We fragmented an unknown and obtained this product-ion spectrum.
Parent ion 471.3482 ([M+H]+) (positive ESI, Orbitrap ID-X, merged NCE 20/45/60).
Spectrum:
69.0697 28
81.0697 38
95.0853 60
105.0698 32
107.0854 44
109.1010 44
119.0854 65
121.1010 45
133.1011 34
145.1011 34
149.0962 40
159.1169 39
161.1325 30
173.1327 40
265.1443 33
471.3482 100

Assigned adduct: [M+H]+. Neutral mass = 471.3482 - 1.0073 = 470.3409 Da.
24 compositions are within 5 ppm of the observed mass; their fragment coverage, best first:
C23H46N6O2S +1.3 ppm, 100%
C30H46O4 +2.8 ppm, 100%
C28H48F2OS +3.3 ppm, 100%
C28H43FN4O -2.5 ppm, 95%
C30H47ClN2 -3.9 ppm, 95%
Rather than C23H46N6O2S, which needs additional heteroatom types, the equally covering C30H46O4 is selected (+2.8 ppm, RDBE 8).
Working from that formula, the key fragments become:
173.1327 C13H17+, loss of C17H30O4
159.1169 C12H15+, loss of C18H32O4
149.0962 C10H13O+, loss of C20H34O3
121.1010 C9H13+, loss of C21H34O4
119.0854 C9H11+, loss of C21H36O4
109.1010 C8H13+, loss of C22H34O4
107.0854 C8H11+, loss of C22H36O4
95.0853 C7H11+, loss of C23H36O4
81.0697 C6H9+, loss of C24H38O4
Parts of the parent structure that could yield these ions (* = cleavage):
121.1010 *C1C(C)C(C)CCC1(*)C
81.0697 *CCC(C)C(*)C
Which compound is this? 11-Keto-beta-boswellic acid, C30H46O4, SMILES CC1CCC2(C)CCC3(C)C(=CC(=O)C4C5(C)CCC(O)C(C)(C(=O)O)C5CCC43C)C2C1C.
Biosynthetic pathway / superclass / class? Terpenoids / Triterpenoids / Ursane and Taraxastane triterpenoids
Typical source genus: Boswellia
